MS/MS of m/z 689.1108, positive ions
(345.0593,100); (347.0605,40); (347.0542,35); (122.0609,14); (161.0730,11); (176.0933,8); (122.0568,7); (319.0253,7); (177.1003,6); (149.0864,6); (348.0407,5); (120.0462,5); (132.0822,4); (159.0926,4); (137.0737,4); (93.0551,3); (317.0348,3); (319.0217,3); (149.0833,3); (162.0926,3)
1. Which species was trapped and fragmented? [2M+H]+
2. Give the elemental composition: C17H17BrN2O
3. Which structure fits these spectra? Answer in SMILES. Cc1ccc(C(=O)N(Cc2cccc(Br)c2)C2CC2)cn1
4. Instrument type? Bruker timsTOF Pro 2
5. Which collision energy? 60 eV
6. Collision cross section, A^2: 234.2
